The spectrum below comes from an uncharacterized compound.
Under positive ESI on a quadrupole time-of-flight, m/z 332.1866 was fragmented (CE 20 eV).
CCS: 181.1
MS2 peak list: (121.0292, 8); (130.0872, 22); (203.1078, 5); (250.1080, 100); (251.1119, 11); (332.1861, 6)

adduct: [M+H]+
formula: C19H25NO4
name: 1-[2-(cyclohexyloxy)benzoyl]piperidine-4-carboxylic acid
smiles: O=C(O)C1CCN(C(=O)c2ccccc2OC2CCCCC2)CC1
